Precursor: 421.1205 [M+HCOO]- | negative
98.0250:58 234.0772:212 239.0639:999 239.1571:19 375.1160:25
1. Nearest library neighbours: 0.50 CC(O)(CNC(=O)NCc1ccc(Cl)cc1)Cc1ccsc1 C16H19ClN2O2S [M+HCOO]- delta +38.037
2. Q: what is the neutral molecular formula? C19H18F2N2O4
3. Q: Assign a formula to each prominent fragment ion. 239.0639 C11H9F2N2O2-, 234.0772 C12H12NO4-, 98.0250 C4H4NO2-
4. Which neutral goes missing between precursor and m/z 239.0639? C9H10O4
5. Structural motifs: amide, lactam, phenol, methoxy, benzene ring, aryl fluoride
6. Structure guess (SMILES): COc1cc(CNC(=O)C2CC(=O)N(c3cc(F)cc(F)c3)C2)ccc1O
7. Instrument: Bruker timsTOF Pro 2
8. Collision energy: 20 eV
9. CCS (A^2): 195.0
